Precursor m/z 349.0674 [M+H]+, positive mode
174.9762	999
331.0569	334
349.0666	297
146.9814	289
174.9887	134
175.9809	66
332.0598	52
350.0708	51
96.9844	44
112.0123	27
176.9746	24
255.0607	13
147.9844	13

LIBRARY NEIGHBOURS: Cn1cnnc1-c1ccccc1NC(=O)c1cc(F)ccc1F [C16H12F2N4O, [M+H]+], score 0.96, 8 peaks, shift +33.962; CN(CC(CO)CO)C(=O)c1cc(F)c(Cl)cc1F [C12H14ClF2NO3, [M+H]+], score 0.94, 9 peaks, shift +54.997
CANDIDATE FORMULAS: C11H17ClN6OS2 (+2.1 ppm), C16H11ClF2N4O (+3.4 ppm), C16H8F4N4O (-9.5 ppm); 126 CHNOPSFCl formulas within 10 ppm
FORMULA: C16H11ClF2N4O
FRAGMENTS: 331.0569 C16H10ClF2N4+; 174.9762 C7H2ClF2O+; 146.9814 C6H2ClF2+
NEUTRAL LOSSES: H2O (water) to 331.0569
GROUPS: amide, benzene ring, aryl fluoride, aryl chloride
SMILES: Cc1n[nH]c(-c2ccccc2NC(=O)c2cc(F)c(F)cc2Cl)n1
INSTRUMENT: Bruker timsTOF Pro 2
COLLISION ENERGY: stepped 20/40/60 eV
